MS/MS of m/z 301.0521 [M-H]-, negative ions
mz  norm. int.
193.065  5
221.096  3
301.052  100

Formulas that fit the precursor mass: C7H13F2N4O5P (+0.7 ppm), C13H16Cl2N2O2 (+1.6 ppm), C10H17Cl2FN2O3 (-2.2 ppm), C12H16ClN2O3P (+2.2 ppm), C8H18N2O6S2 (-4.1 ppm); 32 CHNOPSFCl formulas within 5 ppm
So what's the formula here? C8H18N2O6S2
What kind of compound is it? Piperazines
Compound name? PIPES
Give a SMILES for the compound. C(CN1CCN(CCS(=O)(=O)O)CC1)S(=O)(=O)O
Instrument: Orbitrap ID-X
CE: NCE 20
